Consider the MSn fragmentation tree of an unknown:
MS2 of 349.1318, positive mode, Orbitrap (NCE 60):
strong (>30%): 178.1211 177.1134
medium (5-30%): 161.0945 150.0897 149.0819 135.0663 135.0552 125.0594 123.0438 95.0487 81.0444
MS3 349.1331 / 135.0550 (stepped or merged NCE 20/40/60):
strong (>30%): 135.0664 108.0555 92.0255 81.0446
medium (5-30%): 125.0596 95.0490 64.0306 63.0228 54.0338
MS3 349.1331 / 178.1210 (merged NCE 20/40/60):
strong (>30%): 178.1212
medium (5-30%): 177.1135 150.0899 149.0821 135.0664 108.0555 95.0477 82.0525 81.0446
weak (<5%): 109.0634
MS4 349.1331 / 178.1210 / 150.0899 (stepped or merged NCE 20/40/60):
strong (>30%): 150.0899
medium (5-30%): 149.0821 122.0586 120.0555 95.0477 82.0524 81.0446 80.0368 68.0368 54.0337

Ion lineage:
C16H21N4O3S+, minus C7H7O3S gives C9H14N4+, minus C2H4 gives C7H10N4+
Question: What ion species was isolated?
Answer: [M+H]+
Question: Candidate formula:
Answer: C16H20N4O3S
Question: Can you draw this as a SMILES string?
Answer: COc1ccc(S(=O)(=O)NCc2ccnc(N3CCCC3)n2)cc1
